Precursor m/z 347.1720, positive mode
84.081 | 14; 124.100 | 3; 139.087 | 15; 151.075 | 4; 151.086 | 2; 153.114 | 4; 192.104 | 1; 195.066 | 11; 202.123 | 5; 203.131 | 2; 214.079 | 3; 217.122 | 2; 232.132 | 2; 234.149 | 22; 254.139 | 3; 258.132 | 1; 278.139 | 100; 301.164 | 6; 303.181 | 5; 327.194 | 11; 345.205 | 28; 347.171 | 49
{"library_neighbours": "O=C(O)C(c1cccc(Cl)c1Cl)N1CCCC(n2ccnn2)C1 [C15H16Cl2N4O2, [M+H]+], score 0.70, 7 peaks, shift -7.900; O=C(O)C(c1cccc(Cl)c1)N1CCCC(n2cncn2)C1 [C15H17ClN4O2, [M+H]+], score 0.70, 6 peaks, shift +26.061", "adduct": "[M+H]+", "candidate_formulas": "C17H22N4O4 (+1.8 ppm), C15H30ClF2O2P (+2.1 ppm), C15H19FN8O (-5.4 ppm); 53 CHNOPSFCl formulas within 10 ppm", "formula": "C17H22N4O4", "smiles": "COc1cc(OC)cc(C(C(=O)O)N2CCCC(n3ccnn3)C2)c1", "instrument": "Bruker timsTOF Pro 2", "collision_energy": "20 eV", "ccs": "179.7"}
